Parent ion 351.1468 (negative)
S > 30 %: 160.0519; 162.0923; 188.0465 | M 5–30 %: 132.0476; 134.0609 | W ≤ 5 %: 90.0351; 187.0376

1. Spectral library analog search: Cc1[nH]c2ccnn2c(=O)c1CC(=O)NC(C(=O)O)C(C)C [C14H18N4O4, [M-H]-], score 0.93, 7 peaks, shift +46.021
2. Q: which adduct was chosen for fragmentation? [M-H]-
3. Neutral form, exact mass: 352.1535
4. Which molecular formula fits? C19H20N4O3
5. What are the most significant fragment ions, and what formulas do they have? 188.0465 C9H6N3O2-; 162.0923 C10H12NO-; 160.0519 C8H6N3O-; 134.0609 C8H8NO-; 90.0351 C6H4N-
6. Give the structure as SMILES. Cc1[nH]c2ccnn2c(=O)c1CC(=O)N1CCC(C)c2cccc(O)c21
7. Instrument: Bruker timsTOF Pro 2
8. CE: 40 eV
9. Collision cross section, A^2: 178.4
